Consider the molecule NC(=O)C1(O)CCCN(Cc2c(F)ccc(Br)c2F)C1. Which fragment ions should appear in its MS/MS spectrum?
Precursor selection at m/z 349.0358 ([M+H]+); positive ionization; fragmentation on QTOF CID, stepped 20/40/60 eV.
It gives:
m/e,relative abundance
83.073,0.04
98.060,0.04
125.020,0.07
126.028,0.28
204.946,1.00
233.972,0.04
304.014,0.30
313.998,0.04
331.024,0.04
349.037,0.67
